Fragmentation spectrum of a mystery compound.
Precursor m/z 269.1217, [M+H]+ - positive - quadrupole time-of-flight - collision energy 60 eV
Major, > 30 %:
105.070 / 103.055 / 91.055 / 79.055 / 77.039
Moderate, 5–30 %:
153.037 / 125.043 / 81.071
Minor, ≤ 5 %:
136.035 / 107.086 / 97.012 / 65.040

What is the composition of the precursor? C14H21O3S+. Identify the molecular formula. C14H20O3S. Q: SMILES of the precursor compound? Cc1ccc(S(=O)(=O)CC2CCCCO2)cc1C.
